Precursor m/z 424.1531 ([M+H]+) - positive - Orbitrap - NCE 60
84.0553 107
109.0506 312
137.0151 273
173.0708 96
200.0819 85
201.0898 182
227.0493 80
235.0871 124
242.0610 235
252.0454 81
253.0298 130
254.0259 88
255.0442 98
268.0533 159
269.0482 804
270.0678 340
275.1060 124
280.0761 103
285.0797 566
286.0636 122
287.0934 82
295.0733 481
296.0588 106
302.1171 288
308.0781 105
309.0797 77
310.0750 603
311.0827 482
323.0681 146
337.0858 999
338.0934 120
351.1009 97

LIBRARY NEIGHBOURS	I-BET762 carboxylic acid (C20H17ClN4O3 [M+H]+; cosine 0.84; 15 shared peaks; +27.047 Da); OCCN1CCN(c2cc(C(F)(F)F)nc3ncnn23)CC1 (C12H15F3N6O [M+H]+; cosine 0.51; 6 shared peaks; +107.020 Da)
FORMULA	C22H22ClN5O2
FRAGMENTS	337.0858 C18H14ClN4O+; 323.0681 C17H12ClN4O+; 310.0750 C17H13ClN3O+; 302.1171 C15H17ClN5+; 295.0733 C16H12ClN4+; 285.0797 C16H14ClN2O+; 270.0678 C16H13ClNO+; 268.0533 C16H11ClNO+
CLASS	Organoheterocyclic compounds > Benzodiazepines > 1,4-benzodiazepines
SMILES	CCNC(=O)CC1N=C(c2ccc(Cl)cc2)c2cc(OC)ccc2-n2c(C)nnc21
